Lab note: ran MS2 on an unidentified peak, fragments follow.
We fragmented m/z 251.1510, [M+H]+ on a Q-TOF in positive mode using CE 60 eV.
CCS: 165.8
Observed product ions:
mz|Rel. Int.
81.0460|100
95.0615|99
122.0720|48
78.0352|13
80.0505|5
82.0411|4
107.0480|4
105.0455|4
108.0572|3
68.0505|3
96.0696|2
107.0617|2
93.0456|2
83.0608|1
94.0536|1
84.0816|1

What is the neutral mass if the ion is [M+H]+? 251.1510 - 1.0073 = 250.1437 Da.
Within 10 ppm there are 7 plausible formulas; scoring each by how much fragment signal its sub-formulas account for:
C9H19FN4O3 -1.6 ppm, 99%
C12H18N4O2 +3.0 ppm, 100%
C10H23N2O3P -3.6 ppm, 91%
C11H23ClN2O2 -4.3 ppm, 19%
C7H19ClN8 +6.4 ppm, 4%
Rather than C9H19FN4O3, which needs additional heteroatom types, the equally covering C12H18N4O2 is selected (+3.0 ppm, RDBE 6).
So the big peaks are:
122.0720 C6H8N3+, loss of C6H11NO2
108.0572 C5H6N3+, loss of C7H13NO2
105.0455 C6H5N2+, loss of C6H14N2O2
95.0615 C5H7N2+, loss of C7H12N2O2
80.0505 C5H6N+, loss of C7H13N3O2
78.0352 C5H4N+, loss of C7H15N3O2
Observed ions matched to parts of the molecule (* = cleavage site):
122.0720 *c1cc(C)nc(NC)n1
95.0615 *c1cc(C)nc(*)n1
This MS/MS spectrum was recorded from CNc1nc(C)cc(C(=O)NCC2CCCO2)n1, which has the formula C12H18N4O2.
